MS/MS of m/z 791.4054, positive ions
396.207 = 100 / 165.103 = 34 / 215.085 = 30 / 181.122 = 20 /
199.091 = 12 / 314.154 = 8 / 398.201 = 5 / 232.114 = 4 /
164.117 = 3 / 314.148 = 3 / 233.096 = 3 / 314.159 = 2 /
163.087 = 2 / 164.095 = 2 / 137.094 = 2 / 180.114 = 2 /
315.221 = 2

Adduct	[2M+H]+
Formula	C18H29N5O3S
Groups	sulfonamide; pyrazole
Smiles	Cc1nn(CC(C)C)c(C)c1S(=O)(=O)NC1CCCOC1c1cnn(C)c1
Name	3,5-dimethyl-N-[(2R,3S)-2-(1-methyl-1H-pyrazol-4-yl)oxan-3-yl]-1-(2-methylpropyl)-1H-pyrazole-4-sulfonamide
Instrument	Bruker timsTOF Pro 2
Collision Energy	20/40/60 eV combined
Ccs	283.9
